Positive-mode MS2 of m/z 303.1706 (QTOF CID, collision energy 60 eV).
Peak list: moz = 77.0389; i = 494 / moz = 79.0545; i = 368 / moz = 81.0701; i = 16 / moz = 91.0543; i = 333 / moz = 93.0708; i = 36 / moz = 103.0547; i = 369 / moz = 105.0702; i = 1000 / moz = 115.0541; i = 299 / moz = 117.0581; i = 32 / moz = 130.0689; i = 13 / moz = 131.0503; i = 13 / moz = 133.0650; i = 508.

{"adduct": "[M+H]+", "formula": "C17H22N2O3", "smiles": "O=C(NCCC1=CCOCC1)NC1c2ccccc2CC1O"}
